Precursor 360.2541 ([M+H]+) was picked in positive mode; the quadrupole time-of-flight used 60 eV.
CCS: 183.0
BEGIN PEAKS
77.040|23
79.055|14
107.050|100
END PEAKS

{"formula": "C22H33NO3", "fragments": "107.050 C7H7O+, 79.055 C6H7+, 77.040 C6H5+", "smiles": "CC1(O)CCOCC1C1CCCN1Cc1ccccc1OC1CCCC1"}
